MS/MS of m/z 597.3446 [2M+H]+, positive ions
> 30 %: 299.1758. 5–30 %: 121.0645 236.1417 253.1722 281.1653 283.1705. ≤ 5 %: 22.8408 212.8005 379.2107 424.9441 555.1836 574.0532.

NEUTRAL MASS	298.1681
FORMULA	C18H22N2O2
FRAGMENTS	299.1758 C18H23N2O2+, 281.1653 C18H21N2O+, 253.1722 C17H21N2+, 121.0645 C8H9O+
SMILES	C(=O)(CNc1c(C)cccc1C)NCc1cccc(CO)c1
INSTRUMENT	Bruker timsTOF Pro 2
COLLISION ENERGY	40 eV
CCS	227.8
